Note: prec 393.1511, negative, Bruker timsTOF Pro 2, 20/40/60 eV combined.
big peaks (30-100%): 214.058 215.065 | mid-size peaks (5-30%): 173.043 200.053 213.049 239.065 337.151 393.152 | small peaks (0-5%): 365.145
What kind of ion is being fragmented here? [M-H]-
Which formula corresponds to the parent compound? C20H22N6OS
Main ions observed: 365.145 C20H21N4OS-; 215.065 C12H11N2S-; 214.058 C12H10N2S-; 213.049 C12H9N2S-; 200.053 C12H10NS-
Output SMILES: O=C(Nc1nc(-c2ccc3c(c2)CCC3)cs1)c1cn(C2CCNCC2)nn1
